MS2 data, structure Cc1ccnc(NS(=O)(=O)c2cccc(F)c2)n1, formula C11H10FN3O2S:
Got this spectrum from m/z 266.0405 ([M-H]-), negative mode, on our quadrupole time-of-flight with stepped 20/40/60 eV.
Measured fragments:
92.025;7.6 C4H2N3-
106.040;2.8 C5H4N3-
108.056;18.5 C5H6N3-
135.034;2.6
160.057;17.8
202.078;100.0
266.040;97.2 C11H9FN3O2S-
